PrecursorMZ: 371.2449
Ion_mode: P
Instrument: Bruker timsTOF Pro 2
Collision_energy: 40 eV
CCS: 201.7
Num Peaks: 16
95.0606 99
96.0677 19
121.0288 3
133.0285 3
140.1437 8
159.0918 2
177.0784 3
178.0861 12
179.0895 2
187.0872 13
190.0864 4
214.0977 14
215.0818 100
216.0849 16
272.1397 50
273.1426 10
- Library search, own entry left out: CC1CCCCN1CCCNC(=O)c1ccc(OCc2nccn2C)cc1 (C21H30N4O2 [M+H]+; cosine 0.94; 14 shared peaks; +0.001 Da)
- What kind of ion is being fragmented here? [M+H]+
- Neutral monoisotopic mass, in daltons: 370.2369
- Neutral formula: C21H30N4O2
- How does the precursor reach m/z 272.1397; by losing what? C6H13N
- Note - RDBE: 9
- Give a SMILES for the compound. CC1CCCN(C(C)CNC(=O)c2ccc(OCc3nccn3C)cc2)C1
